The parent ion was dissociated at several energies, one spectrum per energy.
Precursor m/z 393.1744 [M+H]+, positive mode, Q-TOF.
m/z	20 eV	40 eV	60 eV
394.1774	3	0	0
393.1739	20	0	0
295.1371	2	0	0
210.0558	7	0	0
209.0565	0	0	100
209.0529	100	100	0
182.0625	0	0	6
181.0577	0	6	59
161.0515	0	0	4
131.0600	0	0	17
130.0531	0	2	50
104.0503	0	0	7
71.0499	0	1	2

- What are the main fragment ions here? 209.0529 C10H7F2N2O+, 181.0577 C9H7F2N2+, 130.0531 C8H6N2+
- Give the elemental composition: C19H22F2N4O3
- Any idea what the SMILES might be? Cn1c(C(F)F)nc2cc(C(=O)N3CCN(C(=O)C4CCCO4)CC3)ccc21
- Compound: 2-(difluoromethyl)-1-methyl-5-[4-(oxolane-2-carbonyl)piperazine-1-carbonyl]-1H-1,3-benzodiazole
